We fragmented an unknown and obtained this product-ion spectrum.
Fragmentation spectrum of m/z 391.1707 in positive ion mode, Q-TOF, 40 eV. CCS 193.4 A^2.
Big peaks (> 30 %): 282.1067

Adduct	[M+H]+
Formula	C21H22N6S
Smiles	Cc1ccc(-c2csc3ncnc(NCCn4cnnc4C4CC4)c23)cc1C
